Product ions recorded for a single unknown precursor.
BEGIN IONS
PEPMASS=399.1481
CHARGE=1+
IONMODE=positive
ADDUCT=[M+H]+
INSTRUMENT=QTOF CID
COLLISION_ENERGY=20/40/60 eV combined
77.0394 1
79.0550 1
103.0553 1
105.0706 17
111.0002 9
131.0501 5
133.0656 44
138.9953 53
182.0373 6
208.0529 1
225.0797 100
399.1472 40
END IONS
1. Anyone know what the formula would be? C22H23ClN2O3
2. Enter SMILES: O=C(CC1CCOc2ccccc21)N1CCN(C(=O)c2cccc(Cl)c2)CC1
